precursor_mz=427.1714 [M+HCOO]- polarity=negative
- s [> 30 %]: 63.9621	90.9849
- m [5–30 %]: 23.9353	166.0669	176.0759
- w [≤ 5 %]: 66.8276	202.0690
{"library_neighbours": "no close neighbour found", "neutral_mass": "382.1726", "candidate_formulas": "C19H27FN2O3S (+1.5 ppm), C22H26N2O2S (+4.4 ppm), C14H25F3N6OS (-8.0 ppm), C9H22F4N8O4 (+8.3 ppm), C17H35O3PS2 (-8.7 ppm); 88 CHNOPSFCl formulas within 10 ppm", "formula": "C19H27FN2O3S", "fragments": "176.0759 C7H14NO2S-, 166.0669 C9H9FNO-, 90.9849 C2H3O2S-, 63.9621 O2S-", "groups": "sulfone, urea, benzene ring, aryl fluoride", "smiles": "Cc1cc(C(NC(=O)N2CCC(C)(C)S(=O)(=O)CC2)C2CC2)ccc1F", "name": "N-[cyclopropyl(4-fluoro-3-methylphenyl)methyl]-7,7-dimethyl-1,1-dioxo-1lambda6,4-thiazepane-4-carboxamide", "instrument": "Bruker timsTOF Pro 2", "collision_energy": "60 eV", "ccs": "209.7"}
